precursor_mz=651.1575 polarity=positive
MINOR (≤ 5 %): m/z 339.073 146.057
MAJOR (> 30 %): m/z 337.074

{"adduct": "[2M+Na]+", "formula": "C15H14N4O2S", "instrument": "Bruker timsTOF Pro 2", "collision_energy": "40 eV", "ccs": "245.6"}
